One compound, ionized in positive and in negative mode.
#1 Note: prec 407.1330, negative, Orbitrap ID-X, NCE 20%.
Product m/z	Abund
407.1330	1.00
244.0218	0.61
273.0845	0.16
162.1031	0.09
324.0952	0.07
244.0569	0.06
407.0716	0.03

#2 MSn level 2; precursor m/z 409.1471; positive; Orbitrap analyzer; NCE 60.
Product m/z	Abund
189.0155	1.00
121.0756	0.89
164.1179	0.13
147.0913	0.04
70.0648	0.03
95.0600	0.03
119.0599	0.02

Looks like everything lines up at 408.1403 from 407.1330 as [M-H]-; 408.1398 from 409.1471 as [M+H]+ neutral.
FORMULA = C19H19F3N4O3
FRAGMENTS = from the [M+H]+ precursor, 189.0155 C8H4F3O2+; 164.1179 C9H14N3+; 147.0913 C9H11N2+; 121.0756 C7H9N2+
NAME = N-{2-OXO-2-[4-(PYRIDIN-2-YL)PIPERAZIN-1-YL]ETHYL}-4-(TRIFLUOROMETHOXY)BENZAMIDE
SMILES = O=C(NCC(=O)N1CCN(c2ccccn2)CC1)c1ccc(OC(F)(F)F)cc1
